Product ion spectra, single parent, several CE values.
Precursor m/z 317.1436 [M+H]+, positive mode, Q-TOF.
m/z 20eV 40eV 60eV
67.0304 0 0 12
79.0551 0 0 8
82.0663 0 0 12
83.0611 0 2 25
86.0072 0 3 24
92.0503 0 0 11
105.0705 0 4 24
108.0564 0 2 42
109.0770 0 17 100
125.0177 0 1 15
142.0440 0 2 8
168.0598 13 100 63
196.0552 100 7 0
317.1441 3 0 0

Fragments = 196.0552 C8H10N3OS+, 168.0598 C7H10N3S+, 125.0177 C5H5N2S+, 108.0564 C5H6N3+, 105.0705 C8H9+, 86.0072 C3H4NS+, 82.0663 C5H8N+
Formula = C16H20N4OS
Smiles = C(CNC(=O)C(C)Sc1nc(C)cc(N)n1)c1ccccc1
